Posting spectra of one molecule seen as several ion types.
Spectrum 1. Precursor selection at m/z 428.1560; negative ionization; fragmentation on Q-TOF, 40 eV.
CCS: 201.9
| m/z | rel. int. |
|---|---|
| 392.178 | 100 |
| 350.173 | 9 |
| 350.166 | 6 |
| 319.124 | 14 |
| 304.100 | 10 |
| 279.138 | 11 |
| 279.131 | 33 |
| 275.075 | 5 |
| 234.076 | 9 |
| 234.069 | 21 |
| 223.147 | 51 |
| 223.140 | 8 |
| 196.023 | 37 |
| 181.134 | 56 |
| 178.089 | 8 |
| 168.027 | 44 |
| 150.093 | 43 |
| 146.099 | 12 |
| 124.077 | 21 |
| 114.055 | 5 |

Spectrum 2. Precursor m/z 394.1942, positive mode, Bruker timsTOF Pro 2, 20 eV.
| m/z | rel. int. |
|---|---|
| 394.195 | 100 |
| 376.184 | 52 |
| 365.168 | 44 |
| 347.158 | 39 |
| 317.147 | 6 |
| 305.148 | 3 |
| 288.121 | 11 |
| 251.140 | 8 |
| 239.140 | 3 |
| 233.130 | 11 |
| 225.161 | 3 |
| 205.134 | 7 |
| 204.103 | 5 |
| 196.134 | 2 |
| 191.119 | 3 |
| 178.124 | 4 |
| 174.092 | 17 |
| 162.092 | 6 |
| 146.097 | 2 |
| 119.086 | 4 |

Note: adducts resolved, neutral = 393.1866 from 428.1560 as [M+Cl]-; 393.1869 from 394.1942 as [M+H]+.
What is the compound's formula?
C20H25F2N3O3
Write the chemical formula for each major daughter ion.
from the [M+Cl]- precursor, 392.178 C20H24F2N3O3-; 279.131 C15H17F2N2O-; 181.134 C10H17N2O-; 168.027 C8H4F2NO-; 124.077 C7H10NO-
Q: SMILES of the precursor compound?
CC(=O)NCC12CC(C(=O)NCc3cc(F)cc(F)c3)(C1)C1(CCNCC1)O2
